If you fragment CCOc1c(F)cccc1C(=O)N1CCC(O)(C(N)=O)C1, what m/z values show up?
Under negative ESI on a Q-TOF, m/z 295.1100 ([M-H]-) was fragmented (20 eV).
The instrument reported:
|m/z|rel_int|assignment|
|:-:|:-:|:-:|
|110.026|0.05||
|150.037|0.29|C8H5FNO-|
|154.030|0.03||
|155.014|0.03||
|162.041|0.03||
|168.047|0.48|C8H7FNO2-|
|176.052|0.03|C10H7FNO-|
|182.066|0.03||
|185.044|0.03||
|204.047|0.72|C11H7FNO2-|
|222.057|0.57|C11H9FNO3-|
|231.056|0.04|C12H8FN2O2-|
|249.068|0.22|C12H10FN2O3-|
|250.090|0.65|C13H13FNO3-|
|259.084|0.05|C14H13NO4-|
|259.089|0.21|C14H12FN2O2-|
|267.079|0.65|C12H12FN2O4-|
|277.099|0.20|C14H14FN2O3-|
|295.111|1.00|C14H16FN2O4-|
CCS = 165.9
